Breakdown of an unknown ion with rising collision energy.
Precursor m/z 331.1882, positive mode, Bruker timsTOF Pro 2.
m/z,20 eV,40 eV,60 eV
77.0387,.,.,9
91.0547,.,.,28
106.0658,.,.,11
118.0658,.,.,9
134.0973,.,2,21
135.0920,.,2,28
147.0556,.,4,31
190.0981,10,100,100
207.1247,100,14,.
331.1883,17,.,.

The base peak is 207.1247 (C10H15N4O+) when the collision energy is low and 190.0981 (C10H12N3O+) when it is high.
- Ion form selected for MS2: [M+H]+
- So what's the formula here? C16H22N6O2
- SMILES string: NC(=O)c1cc(C2CCCN(Cc3nnc(C4CCC4)o3)C2)n[nH]1
- So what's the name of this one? 3-{1-[(5-cyclobutyl-1,3,4-oxadiazol-2-yl)methyl]piperidin-3-yl}-1H-pyrazole-5-carboxamide
